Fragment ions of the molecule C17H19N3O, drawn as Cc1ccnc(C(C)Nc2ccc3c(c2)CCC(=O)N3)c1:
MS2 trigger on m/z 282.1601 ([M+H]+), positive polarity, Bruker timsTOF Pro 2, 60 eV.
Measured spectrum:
+++ (over 30%): 92.0498,120.0812,133.0763,134.0836
++ (5 to 30%): 106.0654,107.0722,162.0793
Collision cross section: 175.7
